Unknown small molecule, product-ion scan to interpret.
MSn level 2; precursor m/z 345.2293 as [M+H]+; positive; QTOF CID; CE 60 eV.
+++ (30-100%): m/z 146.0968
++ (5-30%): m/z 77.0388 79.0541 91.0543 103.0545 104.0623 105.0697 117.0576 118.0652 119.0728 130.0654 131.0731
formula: C19H28N4O2
smiles: CC(Nc1ccc(CCN2CCOCC2)cc1)C(=O)N(C)CCC#N
